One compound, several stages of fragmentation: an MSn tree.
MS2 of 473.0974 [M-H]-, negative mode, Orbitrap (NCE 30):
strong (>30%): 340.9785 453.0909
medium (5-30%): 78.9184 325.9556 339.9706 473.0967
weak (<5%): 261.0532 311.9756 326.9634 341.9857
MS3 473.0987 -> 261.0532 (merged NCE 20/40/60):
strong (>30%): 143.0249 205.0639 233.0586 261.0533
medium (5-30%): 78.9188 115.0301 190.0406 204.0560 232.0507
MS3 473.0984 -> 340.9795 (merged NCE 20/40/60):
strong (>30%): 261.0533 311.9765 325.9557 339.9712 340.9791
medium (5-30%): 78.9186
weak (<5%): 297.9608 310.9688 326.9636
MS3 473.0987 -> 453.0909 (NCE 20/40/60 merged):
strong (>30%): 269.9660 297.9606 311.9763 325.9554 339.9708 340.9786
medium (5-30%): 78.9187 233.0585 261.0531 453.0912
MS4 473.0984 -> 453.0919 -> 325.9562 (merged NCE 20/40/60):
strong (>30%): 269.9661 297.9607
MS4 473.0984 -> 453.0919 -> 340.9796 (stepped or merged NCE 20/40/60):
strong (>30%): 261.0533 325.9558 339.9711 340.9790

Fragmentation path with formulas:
C22H23BrFN4O2- -(C7H15FN)-> C15H8BrN3O2-
C22H23BrFN4O2- -(FH)-> C22H22BrN4O2- -(C8H17N)-> C14H5BrN3O2-
C22H23BrFN4O2- -(FH)-> C22H22BrN4O2- -(C7H14N)-> C15H8BrN3O2-
Q: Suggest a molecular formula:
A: C22H24BrFN4O2
Q: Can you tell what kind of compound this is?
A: Benzodiazines
Q: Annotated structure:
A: COc1cc2c(Nc3ccc(Br)cc3F)ncnc2cc1OCC1CCN(C)CC1
Q: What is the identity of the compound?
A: Vandetanib
